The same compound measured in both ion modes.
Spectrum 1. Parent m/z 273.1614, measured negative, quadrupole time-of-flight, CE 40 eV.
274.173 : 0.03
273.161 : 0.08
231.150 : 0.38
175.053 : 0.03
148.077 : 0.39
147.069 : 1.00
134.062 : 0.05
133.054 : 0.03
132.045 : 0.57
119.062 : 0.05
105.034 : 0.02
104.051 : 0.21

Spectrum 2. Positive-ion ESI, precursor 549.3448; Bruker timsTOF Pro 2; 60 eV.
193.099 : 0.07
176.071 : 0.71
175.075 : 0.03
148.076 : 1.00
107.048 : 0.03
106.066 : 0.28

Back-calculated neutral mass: 274.1687 from 273.1614 as [M-H]-; 274.1688 from 549.3448 as [2M+H]+.
Formula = C16H22N2O2
Fragments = from the [2M+H]+ precursor, 176.071 C10H10NO2+; 148.076 C9H10NO+; 106.066 C7H8N+
Smiles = CC(=O)Nc1ccc(CC(=O)NC2CCCCC2)cc1
